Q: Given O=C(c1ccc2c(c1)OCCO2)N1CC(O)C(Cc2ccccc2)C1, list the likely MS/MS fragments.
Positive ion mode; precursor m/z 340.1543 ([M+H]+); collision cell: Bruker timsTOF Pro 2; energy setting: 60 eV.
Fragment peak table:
77.038=109,79.054=144,91.055=294,107.013=1000,115.055=66,128.062=198,135.045=768,163.040=802
